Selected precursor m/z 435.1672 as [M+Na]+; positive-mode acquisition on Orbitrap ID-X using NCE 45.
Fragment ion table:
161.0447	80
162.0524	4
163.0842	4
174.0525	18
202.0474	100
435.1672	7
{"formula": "C18H28N4O5S", "rdbe": "7", "groups": "amide, sulfonamide, pyridine, pyrrolidine", "smiles": "Cc1cc(=O)c(OCC(=O)N2CCCN(S(=O)(=O)N3CCCC3)CC2)cn1C"}
